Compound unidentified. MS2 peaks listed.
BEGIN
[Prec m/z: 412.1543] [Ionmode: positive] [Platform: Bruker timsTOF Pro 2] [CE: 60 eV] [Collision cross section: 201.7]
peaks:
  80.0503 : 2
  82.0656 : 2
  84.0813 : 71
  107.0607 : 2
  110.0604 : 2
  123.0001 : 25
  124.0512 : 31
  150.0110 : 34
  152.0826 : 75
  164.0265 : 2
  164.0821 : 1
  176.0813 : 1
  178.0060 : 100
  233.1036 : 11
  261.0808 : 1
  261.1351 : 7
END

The [M+H]+ assignment implies a neutral mass of 412.1543 - 1.0073 = 411.1470 Da.
Taking C21H22ClN5O2 from the 146 candidates at 10 ppm (+2.0 ppm error, RDBE 13).
Formulas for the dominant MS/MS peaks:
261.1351 C13H17N4O2+, loss of C8H6ClN
233.1036 C11H13N4O2+, loss of C10H10ClN
178.0060 C9H5ClNO+, loss of C12H18N4O
152.0826 C7H10N3O+, loss of C14H13ClN2O
150.0110 C8H5ClN+, loss of C13H18N4O2
124.0512 C5H6N3O+, loss of C16H17ClN2O
84.0813 C5H10N+, loss of C16H13ClN4O2; tetrahydropyridinium (piperidine type)
Portions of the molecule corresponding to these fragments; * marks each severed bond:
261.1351 *C(=O)N1CCCC(n2ncc(N3CCC3)cc2=O)C1
178.0060 *C(=O)c1cc2ccc(Cl)cc2[nH]1
152.0826 *n1ncc(N2CCC2)cc1=O
150.0110 *c1cc2ccc(Cl)cc2[nH]1
Identified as C1CCC(n2ncc(N3CCC3)cc2=O)CN1C(=O)c1cc2ccc(Cl)cc2[nH]1 (molecular formula C21H22ClN5O2).
